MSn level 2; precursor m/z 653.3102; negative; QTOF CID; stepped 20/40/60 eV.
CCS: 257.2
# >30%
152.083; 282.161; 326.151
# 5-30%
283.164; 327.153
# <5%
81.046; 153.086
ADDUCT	[2M-H]-
FORMULA	C18H21N3O3
GROUPS	carboxylic acid; amide; benzene ring; pyrazole
SMILES	Cn1nccc1C(NC(=O)CC1CCc2ccccc2C1)C(=O)O
NAME	2-(1-methyl-1H-pyrazol-5-yl)-2-[2-(1,2,3,4-tetrahydronaphthalen-2-yl)acetamido]acetic acid
